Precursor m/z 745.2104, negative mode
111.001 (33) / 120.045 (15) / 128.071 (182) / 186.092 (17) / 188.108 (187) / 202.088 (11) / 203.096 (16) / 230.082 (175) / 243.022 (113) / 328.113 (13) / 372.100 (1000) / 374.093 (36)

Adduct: [2M-H]-
Formula: C20H20ClNO4
Fragments: 230.082 C13H12NO3-; 188.108 C12H14NO-; 128.071 C6H10NO2-
Smiles: O=C(O)C1CCN(C(=O)c2ccccc2OCc2ccc(Cl)cc2)CC1
Instrument: Bruker timsTOF Pro 2
Collision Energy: 60 eV
Ccs: 266.0
